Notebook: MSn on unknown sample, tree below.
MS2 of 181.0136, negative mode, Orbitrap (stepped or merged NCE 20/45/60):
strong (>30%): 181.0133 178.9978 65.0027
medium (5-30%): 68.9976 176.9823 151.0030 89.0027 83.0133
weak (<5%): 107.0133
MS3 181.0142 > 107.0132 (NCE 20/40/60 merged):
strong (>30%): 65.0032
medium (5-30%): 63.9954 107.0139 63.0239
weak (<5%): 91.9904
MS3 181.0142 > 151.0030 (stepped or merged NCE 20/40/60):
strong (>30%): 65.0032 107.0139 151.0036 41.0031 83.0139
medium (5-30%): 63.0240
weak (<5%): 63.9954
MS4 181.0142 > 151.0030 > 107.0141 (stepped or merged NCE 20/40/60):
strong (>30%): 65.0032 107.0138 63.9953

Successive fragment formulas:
C8H5O5- -(C2H2O3)-> C6H3O2-
C8H5O5- -(CH2O)-> C7H3O4- -(CO2)-> C6H3O2-
Selected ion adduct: [M-H]-. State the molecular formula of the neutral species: C8H6O5. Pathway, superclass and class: Polyketides > Phloroglucinols. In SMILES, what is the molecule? O=Cc1c(O)cc(O)c(C=O)c1O. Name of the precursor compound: 2,4,6-Trihydroxyisophthalaldehyde. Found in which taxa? Eucalyptus globulus, Bruguiera sexangula, Bruguiera exaristata.
